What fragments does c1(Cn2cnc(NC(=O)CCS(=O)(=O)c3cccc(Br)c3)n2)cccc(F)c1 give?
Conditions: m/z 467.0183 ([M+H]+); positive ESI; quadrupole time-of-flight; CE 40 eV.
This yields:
strong (>30%)	109.0455 193.0894 202.9166
medium (5-30%)	229.0891 247.0993
weak (<5%)	158.9448 174.9205 205.0894
Ion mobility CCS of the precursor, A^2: 205.5
